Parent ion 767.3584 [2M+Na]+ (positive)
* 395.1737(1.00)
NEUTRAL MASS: 372.1838
FORMULA: C24H24N2O2
INSTRUMENT: Bruker timsTOF Pro 2
COLLISION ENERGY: 60 eV
CCS: 272.9
